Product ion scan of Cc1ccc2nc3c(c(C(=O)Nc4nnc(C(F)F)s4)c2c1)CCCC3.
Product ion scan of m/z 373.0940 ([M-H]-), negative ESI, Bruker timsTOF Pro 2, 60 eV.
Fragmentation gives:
> 30 %: [129.9879 [C3HFN3S-] 149.9944 [C3H2F2N3S-] 221.1094 264.1145]
5–30 %: [72.9875 74.9719 81.9771]
≤ 5 %: [108.9814 218.0822]
CCS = 190.3
